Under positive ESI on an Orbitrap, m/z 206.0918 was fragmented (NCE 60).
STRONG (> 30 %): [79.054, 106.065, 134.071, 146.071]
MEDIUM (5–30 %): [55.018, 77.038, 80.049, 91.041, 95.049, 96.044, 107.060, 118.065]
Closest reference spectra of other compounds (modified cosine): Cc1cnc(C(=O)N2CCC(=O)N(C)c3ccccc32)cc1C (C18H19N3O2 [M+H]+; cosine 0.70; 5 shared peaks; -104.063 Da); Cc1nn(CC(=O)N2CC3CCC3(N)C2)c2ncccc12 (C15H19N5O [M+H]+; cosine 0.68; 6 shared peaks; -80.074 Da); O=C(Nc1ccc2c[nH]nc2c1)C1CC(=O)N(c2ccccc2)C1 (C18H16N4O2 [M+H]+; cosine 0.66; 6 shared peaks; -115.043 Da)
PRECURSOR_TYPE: [M+H]+
What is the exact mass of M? 205.0851
Which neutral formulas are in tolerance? C5H12ClN7 (+1.2 ppm), C10H11N3O2 (-2.9 ppm), C5H11F4N3O (+3.4 ppm)
Suggest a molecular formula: C10H11N3O2
Exercise: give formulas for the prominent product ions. 146.071 C8H8N3+, 134.071 C7H8N3+, 55.018 C3H3O+
Which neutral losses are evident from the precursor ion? C2H4O2 (acetic acid) to 146.071
Annotated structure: Cc1cnc2nn(CCC(=O)O)cc2c1
